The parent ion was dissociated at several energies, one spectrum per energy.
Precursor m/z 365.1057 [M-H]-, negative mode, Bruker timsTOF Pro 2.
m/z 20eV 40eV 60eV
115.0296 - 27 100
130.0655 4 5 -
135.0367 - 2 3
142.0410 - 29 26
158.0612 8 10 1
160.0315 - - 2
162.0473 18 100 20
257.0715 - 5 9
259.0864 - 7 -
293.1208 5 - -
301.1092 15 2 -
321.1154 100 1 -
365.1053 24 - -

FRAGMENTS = 321.1154 C18H14FN4O-, 301.1092 C18H13N4O-, 162.0473 C8H5FN3-, 142.0410 C8H4N3-
FORMULA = C19H15FN4O3
SMILES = O=C(O)C1Cc2ccccc2CN1C(=O)c1ccc(-n2cncn2)c(F)c1
